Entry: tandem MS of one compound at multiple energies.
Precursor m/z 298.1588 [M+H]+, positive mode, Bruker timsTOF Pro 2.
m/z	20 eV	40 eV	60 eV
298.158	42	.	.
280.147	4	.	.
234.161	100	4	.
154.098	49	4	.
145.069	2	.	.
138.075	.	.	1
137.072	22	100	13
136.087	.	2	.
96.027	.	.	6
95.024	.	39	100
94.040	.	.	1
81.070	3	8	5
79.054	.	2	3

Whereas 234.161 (C13H20N3O+) is the most intense fragment under gentle conditions, 95.024 (C4H3N2O+) prevails under harsh ones.
FRAGMENTS: 234.161 C13H20N3O+; 154.098 C7H12N3O+; 137.072 C7H9N2O+; 95.024 C4H3N2O+
FORMULA: C14H23N3O2S
SMILES: CC(C)n1ccc(C(=O)NC2CCCC(S(C)=O)C2)n1
